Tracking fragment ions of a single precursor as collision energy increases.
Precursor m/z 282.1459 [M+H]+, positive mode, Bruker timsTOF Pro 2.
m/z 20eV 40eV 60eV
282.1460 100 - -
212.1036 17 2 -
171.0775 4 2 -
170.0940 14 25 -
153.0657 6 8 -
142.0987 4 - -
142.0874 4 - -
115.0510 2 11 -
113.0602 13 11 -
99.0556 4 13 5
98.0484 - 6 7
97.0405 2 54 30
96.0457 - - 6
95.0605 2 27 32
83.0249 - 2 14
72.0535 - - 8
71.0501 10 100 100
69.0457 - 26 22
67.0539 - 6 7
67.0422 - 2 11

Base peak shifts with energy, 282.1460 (C13H20N3O4+) first, then 71.0501 (C4H7O+) at the top of the ramp.
Q: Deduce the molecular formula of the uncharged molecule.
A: C13H19N3O4
Q: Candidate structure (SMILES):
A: C1CCC(CC(=O)N2CC(OCc3nc(C)no3)C2)O1
